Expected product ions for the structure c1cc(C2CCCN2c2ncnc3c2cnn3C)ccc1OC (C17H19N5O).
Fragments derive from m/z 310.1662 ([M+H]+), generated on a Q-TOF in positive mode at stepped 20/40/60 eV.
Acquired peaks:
Dominant: 161.0970 [C11H13O+] 202.1097 [C10H12N5+] 310.1667 [C17H20N5O+]
Intermediate: 91.0548 [C7H7+] 103.0549 [C8H7+] 121.0658 [C8H9O+] 128.0629 [C10H8+] 129.0706 [C10H9+] 131.0501 [C9H7O+] 146.0736
Minor: 105.0705 [C8H9+] 107.0499 [C7H7O+] 119.0498 [C8H7O+] 127.0551 [C10H7+]
